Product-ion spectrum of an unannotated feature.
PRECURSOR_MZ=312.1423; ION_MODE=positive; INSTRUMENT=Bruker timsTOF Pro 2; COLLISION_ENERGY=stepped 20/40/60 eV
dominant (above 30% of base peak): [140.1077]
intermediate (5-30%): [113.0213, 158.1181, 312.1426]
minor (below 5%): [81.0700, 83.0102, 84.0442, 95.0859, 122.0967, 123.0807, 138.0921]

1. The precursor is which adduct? [M+H]+
2. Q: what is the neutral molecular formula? C13H20F3NO4
3. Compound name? 3-{1-[3-(2,2,2-trifluoroethoxy)propanoyl]piperidin-2-yl}propanoic acid
4. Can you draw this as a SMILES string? C(CC(=O)N1CCCCC1CCC(=O)O)OCC(F)(F)F
